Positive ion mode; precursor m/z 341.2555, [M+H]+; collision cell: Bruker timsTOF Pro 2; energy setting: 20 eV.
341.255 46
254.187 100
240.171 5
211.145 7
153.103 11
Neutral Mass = 340.2474
Formula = C17H32N4O3
Fragments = 254.187 C13H24N3O2+; 211.145 C11H19N2O2+; 153.103 C8H13N2O+
Neutral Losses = C4H9NO (morpholine) to 254.187
Smiles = CC1CN(C(=O)NCC2(N3CCOCC3)CCN(C)CC2)CCO1
